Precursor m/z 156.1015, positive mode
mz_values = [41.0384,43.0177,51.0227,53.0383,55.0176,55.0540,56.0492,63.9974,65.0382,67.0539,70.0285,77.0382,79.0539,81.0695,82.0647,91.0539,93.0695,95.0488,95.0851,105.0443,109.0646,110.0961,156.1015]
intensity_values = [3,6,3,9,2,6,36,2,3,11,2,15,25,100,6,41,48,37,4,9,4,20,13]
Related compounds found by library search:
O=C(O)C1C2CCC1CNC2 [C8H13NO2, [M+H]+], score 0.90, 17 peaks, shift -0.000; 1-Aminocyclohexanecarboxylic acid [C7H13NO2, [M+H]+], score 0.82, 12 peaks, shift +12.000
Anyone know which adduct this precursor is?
[M+H]+
Molecular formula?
C8H13NO2
Rings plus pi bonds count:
3
Deduced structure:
O=C(O)C12CCC(CC1)NC2
MS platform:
Orbitrap ID-X
Collision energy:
NCE 60%
